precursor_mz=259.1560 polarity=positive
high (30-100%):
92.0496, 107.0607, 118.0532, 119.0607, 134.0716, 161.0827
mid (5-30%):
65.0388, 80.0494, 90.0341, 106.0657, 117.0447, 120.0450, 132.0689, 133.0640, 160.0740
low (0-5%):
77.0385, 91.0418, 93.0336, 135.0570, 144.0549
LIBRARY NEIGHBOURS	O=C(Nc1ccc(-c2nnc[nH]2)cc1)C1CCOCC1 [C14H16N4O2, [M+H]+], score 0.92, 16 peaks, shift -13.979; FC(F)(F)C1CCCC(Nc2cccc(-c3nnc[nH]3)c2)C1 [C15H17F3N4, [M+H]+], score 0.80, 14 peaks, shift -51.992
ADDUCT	[M+H]+
CANDIDATE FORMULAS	C14H18N4O (+2.6 ppm), C12H23N2O2P (-3.8 ppm), C8H20F2N4O3 (-6.3 ppm); 10 CHNOPSFCl formulas within 10 ppm
FORMULA	C14H18N4O
FRAGMENTS	161.0827 C8H9N4+; 92.0496 C6H6N+; 65.0388 C5H5+
DIAGNOSTIC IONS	77.0385 = phenyl
RDBE	8
SMILES	c1cc(NC(=O)C(CC)CC)ccc1-c1nnc[nH]1
NAME	2-ethyl-N-[4-(4H-1,2,4-triazol-3-yl)phenyl]butanamide
INSTRUMENT	Bruker timsTOF Pro 2
COLLISION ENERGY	60 eV
CCS	170.6
